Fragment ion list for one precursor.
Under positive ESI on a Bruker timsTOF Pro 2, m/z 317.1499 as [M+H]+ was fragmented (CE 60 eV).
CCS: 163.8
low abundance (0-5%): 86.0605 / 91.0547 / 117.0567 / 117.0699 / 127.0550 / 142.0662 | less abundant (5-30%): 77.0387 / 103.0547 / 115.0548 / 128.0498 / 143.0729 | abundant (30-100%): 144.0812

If [M+H]+ is correct, the neutral compound is 317.1499 - 1.0073 = 316.1426 Da.
Searched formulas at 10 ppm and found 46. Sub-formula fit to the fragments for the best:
C17H20N2O4 +1.0 ppm, 99%
C10H20N8O2S -1.2 ppm, 90%
C18H16N6 -3.2 ppm, 97%
C18H21FN2S +5.3 ppm, 97%
C15H17FN6O -6.8 ppm, 99%
Tied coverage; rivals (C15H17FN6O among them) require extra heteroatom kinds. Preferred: C17H20N2O4, +1.0 ppm, RDBE 9.
What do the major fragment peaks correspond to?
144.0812 C10H10N+, loss of C7H11NO4
143.0729 C10H9N+, loss of C7H12NO4
128.0498 C9H6N+, loss of C8H15NO4
127.0550 C10H7+, loss of C7H14N2O4
115.0548 C9H7+, loss of C8H14N2O4
86.0605 C4H8NO+, loss of C13H13NO3
77.0387 C6H5+, loss of C11H16N2O4; phenyl
Top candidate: 4-[3-(1-methyl-1H-indol-3-yl)propanoyl]morpholine-2-carboxylic acid, C17H20N2O4, SMILES Cn1cc(CCC(=O)N2CCOC(C(=O)O)C2)c2ccccc21
